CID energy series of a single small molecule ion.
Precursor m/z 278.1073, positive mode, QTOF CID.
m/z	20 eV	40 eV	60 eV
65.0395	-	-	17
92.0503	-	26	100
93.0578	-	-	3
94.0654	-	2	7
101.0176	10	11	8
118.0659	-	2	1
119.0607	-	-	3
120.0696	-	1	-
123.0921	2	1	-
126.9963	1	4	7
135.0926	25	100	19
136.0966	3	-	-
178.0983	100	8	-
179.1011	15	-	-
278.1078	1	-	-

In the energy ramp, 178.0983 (C9H12N3O+) starts as the base peak and 92.0503 (C6H6N+) ends as it.
Adduct	[M+H]+
Fragments	178.0983 C9H12N3O+; 135.0926 C8H11N2+; 101.0176 C3H5N2S+; 92.0503 C6H6N+
Formula	C12H15N5OS
Smiles	CN(C)c1ncccc1CNC(=O)Nc1nccs1
